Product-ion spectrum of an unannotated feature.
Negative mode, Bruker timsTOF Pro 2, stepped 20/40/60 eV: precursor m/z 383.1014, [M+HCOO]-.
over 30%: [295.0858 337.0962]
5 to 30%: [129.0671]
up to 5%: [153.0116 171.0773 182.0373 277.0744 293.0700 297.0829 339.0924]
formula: C16H19ClN2O4
smiles: CC(=O)N1CC(O)CC1C(=O)NCc1cc(Cl)cc2c1OCC2
